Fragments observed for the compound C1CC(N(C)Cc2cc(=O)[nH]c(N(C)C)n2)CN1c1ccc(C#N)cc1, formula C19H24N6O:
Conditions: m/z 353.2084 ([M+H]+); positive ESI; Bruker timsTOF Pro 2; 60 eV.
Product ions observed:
{"peakList": [[71.0606, 10], [102.0339, 100, "C7H4N+"], [104.0493, 6, "C7H6N+"], [115.0544, 6, "C9H7+"], [116.0500, 14, "C8H6N+"], [129.0451, 87, "C8H5N2+"], [130.0432, 25], [131.0607, 27, "C8H7N2+"], [140.0819, 12, "C6H10N3O+"], [142.0526, 5, "C9H6N2+"], [142.0661, 9, "C10H8N+"], [143.0619, 12, "C9H7N2+"], [145.0758, 5, "C9H9N2+"], [155.0605, 15, "C10H7N2+"], [158.0718, 7, "C9H8N3+"], [167.0929, 33, "C7H11N4O+"], [168.0678, 5, "C11H8N2+"], [169.0761, 39, "C11H9N2+"], [171.0921, 28, "C11H11N2+"], [173.0943, 5]]}
